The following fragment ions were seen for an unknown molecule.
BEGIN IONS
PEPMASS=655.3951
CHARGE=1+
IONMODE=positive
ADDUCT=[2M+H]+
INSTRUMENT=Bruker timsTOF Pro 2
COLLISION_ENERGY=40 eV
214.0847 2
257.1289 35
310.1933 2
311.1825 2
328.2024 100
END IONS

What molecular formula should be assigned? C19H25N3O2. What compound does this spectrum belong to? 3,3-dimethyl-1-[2-phenyl-5-(propan-2-yl)-1,3-oxazole-4-carbonyl]piperazine. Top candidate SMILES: c1(-c2nc(C(=O)N3CCNC(C)(C)C3)c(C(C)C)o2)ccccc1.
